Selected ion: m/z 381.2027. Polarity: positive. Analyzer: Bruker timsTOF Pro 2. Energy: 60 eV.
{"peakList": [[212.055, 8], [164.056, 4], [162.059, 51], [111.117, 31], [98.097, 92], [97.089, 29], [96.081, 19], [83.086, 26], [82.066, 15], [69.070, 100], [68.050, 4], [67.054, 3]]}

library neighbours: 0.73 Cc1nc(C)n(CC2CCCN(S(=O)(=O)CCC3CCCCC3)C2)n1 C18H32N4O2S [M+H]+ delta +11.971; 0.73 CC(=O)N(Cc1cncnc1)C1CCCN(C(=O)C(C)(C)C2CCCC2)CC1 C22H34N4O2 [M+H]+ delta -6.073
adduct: [M+H]+
formula: C17H30F2N2O3S
precursor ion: C17H31F2N2O3S+
fragments: 162.059 C6H12NO2S+, 98.097 C6H12N+, 69.070 C5H9+
rdbe: 3
smiles: CC1(C)CCCCC1CC(=O)NCC1CCN(S(=O)(=O)C(F)F)CC1
name: N-[(1-difluoromethanesulfonylpiperidin-4-yl)methyl]-2-(2,2-dimethylcyclohexyl)acetamide
